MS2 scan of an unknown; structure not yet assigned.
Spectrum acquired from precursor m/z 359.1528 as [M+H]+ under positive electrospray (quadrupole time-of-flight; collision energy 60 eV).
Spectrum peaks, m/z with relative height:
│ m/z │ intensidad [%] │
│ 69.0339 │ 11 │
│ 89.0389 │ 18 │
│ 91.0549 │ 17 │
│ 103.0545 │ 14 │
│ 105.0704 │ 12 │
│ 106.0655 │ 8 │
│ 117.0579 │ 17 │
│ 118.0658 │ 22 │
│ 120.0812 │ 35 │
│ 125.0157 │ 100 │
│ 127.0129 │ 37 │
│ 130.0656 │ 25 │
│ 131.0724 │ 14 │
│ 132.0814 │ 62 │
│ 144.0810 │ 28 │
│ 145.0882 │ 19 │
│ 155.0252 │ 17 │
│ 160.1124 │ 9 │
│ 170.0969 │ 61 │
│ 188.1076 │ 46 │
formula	C20H23ClN2O2
smiles	c1(Cl)cccc(OC)c1CNC(C)c1cccc(N2CCCC2=O)c1
name	1-[3-(1-{[(2-chloro-6-methoxyphenyl)methyl]amino}ethyl)phenyl]pyrrolidin-2-one
